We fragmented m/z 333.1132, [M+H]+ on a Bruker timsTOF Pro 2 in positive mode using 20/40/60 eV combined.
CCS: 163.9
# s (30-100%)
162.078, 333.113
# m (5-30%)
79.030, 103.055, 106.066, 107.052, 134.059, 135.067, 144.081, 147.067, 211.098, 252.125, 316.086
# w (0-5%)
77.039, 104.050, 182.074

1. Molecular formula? C14H16N6O2S
2. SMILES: Cc1nc2ccc(NCCc3ccc(S(N)(=O)=O)cc3)nn2n1
3. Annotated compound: 4-[2-({2-methyl-[1,2,4]triazolo[1,5-b]pyridazin-6-yl}amino)ethyl]benzene-1-sulfonamide
